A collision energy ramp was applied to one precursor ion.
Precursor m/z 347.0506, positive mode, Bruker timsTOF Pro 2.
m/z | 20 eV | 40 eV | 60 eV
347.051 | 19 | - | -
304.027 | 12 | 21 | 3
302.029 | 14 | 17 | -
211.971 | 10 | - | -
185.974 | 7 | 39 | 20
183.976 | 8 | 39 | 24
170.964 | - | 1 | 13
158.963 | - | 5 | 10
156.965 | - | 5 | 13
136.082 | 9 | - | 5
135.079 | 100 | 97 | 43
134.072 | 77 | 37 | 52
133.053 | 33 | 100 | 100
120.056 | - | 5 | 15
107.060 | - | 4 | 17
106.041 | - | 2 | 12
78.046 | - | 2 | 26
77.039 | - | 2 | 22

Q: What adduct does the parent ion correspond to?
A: [M+H]+
Q: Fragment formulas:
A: 302.029 C14H13BrN3+, 211.971 C8H7BrNO+, 183.976 C7H7BrN+, 156.965 C6H6Br+, 134.072 C7H8N3+, 133.053 C6H5N4+, 120.056 C6H6N3+, 107.060 C6H7N2+
Q: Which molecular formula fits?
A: C15H15BrN4O
Q: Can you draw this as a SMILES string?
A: C1Cc2cncnc2CN1C(C(N)=O)c1ccc(Br)cc1
